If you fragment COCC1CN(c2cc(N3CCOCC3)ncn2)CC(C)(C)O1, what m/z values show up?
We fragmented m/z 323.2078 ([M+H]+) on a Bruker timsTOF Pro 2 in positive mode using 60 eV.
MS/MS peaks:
Tall [>30%]: 137.0731, 149.0835 [C7H9N4+], 193.1093 [C9H13N4O+], 219.1251 [C11H15N4O+]
Medium [5-30%]: 161.0828 [C8H9N4+], 175.0983 [C9H11N4+], 231.1246 [C12H15N4O+], 233.1404 [C12H17N4O+]
